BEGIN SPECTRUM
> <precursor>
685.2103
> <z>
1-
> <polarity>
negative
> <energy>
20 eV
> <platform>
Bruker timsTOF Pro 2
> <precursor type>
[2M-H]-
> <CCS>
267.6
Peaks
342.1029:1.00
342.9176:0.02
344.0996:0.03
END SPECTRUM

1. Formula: C15H21NO6S
2. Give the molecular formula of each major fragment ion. 342.1029 C15H20NO6S-
